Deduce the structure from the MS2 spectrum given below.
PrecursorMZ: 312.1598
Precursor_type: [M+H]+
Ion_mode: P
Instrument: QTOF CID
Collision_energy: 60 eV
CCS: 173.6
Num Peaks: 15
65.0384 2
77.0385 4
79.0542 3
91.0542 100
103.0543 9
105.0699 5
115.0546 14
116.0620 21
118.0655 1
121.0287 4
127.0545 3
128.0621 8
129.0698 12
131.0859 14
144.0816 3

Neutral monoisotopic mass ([M+H]+): 312.1598 - 1.0073 = 311.1525 Da
29 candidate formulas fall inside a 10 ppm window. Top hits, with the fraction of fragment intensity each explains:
C12H21N7OS -1.0 ppm, 100%
C19H21NO3 +1.2 ppm, 100%
C13H22N5O2P +4.5 ppm, 100%
Tie-break: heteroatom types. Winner C19H21NO3 (+1.2 ppm, RDBE 10); runner-up C12H21N7OS needs more element kinds.
Going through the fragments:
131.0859 C10H11+, loss of C9H11NO3
129.0698 C10H9+, loss of C9H13NO3
116.0620 C9H8+, loss of C10H14NO3
115.0546 C9H7+, loss of C10H15NO3
91.0542 C7H7+, loss of C12H15NO3; benzyl/tropylium
Portions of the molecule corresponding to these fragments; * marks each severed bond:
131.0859 *CCC(C*)c1ccccc1
129.0698 *CCC(C*)c1ccccc1
91.0542 *C(*)c1ccccc1
In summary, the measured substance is O=C(O)c1ccccc1OCCN1CCC(c2ccccc2)C1, of composition C19H21NO3.
